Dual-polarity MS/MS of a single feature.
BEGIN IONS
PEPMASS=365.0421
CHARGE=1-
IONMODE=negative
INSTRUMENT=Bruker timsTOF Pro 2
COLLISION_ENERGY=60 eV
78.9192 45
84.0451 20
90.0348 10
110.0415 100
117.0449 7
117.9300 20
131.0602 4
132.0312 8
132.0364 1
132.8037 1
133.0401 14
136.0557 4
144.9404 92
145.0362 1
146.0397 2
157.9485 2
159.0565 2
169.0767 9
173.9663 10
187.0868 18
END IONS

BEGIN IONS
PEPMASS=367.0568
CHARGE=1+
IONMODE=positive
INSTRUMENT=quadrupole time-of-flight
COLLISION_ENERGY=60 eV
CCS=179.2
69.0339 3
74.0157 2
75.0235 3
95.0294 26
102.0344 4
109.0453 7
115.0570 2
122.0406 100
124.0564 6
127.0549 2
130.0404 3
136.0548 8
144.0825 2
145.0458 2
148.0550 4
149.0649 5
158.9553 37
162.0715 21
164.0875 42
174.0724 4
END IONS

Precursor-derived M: 366.0494 from 365.0421 as [M-H]-; 366.0495 from 367.0568 as [M+H]+.
FORMULA: C15H16BrFN4O
FRAGMENTS: from the [M-H]- precursor, 187.0868 C11H11N2O-; 144.9404 C3H2BrN2-; 110.0415 C6H5FN-; 84.0451 C4H6NO-; 78.9192 Br-
SMILES: O=C(NCc1[nH]ncc1Br)C1CCN(c2ccccc2F)C1
